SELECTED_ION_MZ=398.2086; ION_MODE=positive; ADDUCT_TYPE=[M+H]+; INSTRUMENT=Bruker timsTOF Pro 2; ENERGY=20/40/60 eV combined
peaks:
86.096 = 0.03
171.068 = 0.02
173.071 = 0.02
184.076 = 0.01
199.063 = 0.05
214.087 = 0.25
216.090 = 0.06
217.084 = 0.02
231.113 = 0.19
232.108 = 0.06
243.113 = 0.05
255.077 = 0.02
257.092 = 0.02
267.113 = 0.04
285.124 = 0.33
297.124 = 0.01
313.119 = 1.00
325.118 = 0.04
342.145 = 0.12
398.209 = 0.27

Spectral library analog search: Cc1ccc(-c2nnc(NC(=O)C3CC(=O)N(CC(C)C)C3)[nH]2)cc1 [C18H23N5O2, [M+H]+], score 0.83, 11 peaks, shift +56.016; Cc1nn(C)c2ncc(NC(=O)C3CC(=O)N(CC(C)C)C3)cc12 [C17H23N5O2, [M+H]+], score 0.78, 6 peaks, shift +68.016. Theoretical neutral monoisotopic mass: 397.2002. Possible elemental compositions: C22H27N3O4 (+2.9 ppm), C14H28F5N3O4 (+3.3 ppm), C15H32N3O7P (+8.9 ppm); 70 CHNOPSFCl formulas within 10 ppm. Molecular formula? C22H27N3O4. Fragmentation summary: 313.119 C17H17N2O4+; 285.124 C16H17N2O3+; 214.087 C13H12NO2+. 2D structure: COc1cc(OC)cc(-c2cccc(NC(=O)C3CC(=O)N(C(C)(C)C)C3)n2)c1. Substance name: 1-tert-butyl-N-[6-(3,5-dimethoxyphenyl)pyridin-2-yl]-5-oxopyrrolidine-3-carboxamide.
